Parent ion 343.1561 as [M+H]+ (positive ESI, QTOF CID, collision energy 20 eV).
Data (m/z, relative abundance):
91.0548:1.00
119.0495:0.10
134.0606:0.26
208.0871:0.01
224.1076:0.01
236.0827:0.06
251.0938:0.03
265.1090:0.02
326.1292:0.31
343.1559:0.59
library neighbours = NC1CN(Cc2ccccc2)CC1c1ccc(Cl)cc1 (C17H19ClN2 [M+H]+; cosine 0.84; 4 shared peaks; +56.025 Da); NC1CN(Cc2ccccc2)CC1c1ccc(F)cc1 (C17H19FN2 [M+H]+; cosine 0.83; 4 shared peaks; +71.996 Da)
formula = C21H18N4O
fragments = 326.1292 C21H16N3O+; 134.0606 C8H8NO+; 91.0548 C7H7+
smiles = C(N)(=O)c1cccc(CN(Cc2ccccc2)c2ccc(C#N)cn2)c1
